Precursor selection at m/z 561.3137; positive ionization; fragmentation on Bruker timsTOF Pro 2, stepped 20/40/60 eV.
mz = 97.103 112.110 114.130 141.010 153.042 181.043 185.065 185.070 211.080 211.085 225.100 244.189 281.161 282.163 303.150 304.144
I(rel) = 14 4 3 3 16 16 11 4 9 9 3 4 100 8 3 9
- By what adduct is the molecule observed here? [2M+H]+
- Elemental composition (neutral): C13H20N4O3
- What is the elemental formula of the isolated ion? C26H41N8O6+
- Putative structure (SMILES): COC(=O)c1cn(CC(=O)N2C(C)CCCC2C)nn1
